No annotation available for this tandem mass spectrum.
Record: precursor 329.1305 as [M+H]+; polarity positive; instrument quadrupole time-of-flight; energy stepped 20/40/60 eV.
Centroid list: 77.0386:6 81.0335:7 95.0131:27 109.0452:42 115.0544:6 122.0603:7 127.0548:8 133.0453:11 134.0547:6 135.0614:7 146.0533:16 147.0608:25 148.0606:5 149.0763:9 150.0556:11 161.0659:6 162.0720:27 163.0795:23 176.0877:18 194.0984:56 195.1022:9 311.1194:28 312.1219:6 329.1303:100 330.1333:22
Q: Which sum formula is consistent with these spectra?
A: C18H17FN2O3
Q: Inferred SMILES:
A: OC1CC(c2cccc(F)c2)N(Cc2cc(-c3ccco3)on2)C1
